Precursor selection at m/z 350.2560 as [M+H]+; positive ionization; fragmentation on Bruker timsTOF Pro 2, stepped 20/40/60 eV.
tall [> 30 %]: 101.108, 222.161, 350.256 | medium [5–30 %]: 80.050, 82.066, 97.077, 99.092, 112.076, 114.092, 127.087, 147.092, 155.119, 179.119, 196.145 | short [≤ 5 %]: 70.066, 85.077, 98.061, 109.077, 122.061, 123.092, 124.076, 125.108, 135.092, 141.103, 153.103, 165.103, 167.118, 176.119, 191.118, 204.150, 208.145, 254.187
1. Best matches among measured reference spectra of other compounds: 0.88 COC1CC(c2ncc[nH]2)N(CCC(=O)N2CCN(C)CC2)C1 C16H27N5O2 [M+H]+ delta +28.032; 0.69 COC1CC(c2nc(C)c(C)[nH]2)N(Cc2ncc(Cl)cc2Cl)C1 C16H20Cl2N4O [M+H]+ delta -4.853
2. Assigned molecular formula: C18H31N5O2
3. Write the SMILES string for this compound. COC1CC(c2nc(C)c(C)[nH]2)N(CCC(=O)N2CCN(C)CC2)C1
